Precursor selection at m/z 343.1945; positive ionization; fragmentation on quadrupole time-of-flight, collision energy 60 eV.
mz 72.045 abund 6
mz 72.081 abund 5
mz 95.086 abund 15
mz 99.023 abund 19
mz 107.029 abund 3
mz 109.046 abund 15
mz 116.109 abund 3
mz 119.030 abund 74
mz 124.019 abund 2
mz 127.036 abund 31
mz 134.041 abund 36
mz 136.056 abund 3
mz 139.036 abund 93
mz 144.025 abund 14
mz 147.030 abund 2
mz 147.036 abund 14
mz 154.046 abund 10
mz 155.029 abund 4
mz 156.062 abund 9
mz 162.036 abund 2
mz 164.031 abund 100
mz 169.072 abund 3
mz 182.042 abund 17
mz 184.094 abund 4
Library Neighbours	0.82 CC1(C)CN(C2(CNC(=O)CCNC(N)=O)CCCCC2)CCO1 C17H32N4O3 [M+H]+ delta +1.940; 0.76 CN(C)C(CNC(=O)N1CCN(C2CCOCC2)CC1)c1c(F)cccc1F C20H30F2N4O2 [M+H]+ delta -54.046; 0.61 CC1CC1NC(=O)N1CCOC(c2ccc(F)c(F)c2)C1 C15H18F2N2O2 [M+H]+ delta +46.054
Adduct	[M+H]+
Neutral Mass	342.1867
Formula	C16H24F2N4O2
Smiles	CC(NC(=O)NCC(c1c(F)cccc1F)N(C)C)C(=O)N(C)C
